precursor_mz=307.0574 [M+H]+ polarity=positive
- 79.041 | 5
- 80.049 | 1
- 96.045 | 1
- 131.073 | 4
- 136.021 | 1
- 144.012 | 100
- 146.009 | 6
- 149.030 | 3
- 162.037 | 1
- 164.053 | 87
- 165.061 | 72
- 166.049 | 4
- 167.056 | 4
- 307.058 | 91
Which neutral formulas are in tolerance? C14H14N2O2S2 (+1.5 ppm), C9H16ClFO8 (-5.4 ppm), C10H20ClFO3S2 (-8.2 ppm); 80 CHNOPSFCl formulas within 10 ppm. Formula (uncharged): C14H14N2O2S2. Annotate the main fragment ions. 165.061 C9H11NS+, 164.053 C9H10NS+, 144.012 C5H6NO2S+, 131.073 C9H9N+, 79.041 C5H5N+. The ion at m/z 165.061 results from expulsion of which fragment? C5H4NO2S. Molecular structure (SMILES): CC1CN(S(=O)(=O)c2cccnc2)c2ccccc2S1. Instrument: Bruker timsTOF Pro 2. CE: 20 eV. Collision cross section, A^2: 164.1.
